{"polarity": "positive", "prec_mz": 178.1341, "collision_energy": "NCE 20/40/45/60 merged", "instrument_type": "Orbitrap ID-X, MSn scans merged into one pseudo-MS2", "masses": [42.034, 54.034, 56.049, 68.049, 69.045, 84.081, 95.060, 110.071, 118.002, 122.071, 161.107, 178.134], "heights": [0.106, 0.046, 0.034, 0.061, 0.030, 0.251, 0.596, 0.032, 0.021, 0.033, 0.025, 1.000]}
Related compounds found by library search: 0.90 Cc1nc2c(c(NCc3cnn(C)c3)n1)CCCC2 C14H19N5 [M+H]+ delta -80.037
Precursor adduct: [M+H]+
Neutral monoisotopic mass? 177.1266
Candidate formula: C10H15N3
Major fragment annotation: 122.071 C6H8N3+; 110.071 C5H8N3+; 95.060 C5H7N2+; 84.081 C5H10N+; 68.049 C4H6N+; 56.049 C3H6N+; 54.034 C3H4N+; 42.034 C2H4N+
Do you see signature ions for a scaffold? 84.081 = tetrahydropyridinium (piperidine type)
SMILES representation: Cc1nccnc1N1CCCCC1
Compound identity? Modaline
